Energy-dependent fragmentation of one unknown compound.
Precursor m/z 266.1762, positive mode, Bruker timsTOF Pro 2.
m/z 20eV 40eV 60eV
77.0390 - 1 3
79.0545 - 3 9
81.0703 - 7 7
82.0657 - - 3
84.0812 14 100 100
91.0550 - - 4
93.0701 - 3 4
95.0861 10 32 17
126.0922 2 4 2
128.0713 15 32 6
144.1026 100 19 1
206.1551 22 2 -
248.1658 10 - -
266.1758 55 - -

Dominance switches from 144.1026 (C7H14NO2+) to 84.0812 (C5H10N+) across the collision energy range.
{"adduct": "[M+H]+", "fragments": "248.1658 C15H22NO2+, 206.1551 C13H20NO+, 144.1026 C7H14NO2+, 128.0713 C6H10NO2+, 95.0861 C7H11+, 84.0812 C5H10N+", "formula": "C15H23NO3", "smiles": "O=C(O)CC1CCCCN1C(=O)CC1=CCCCC1"}
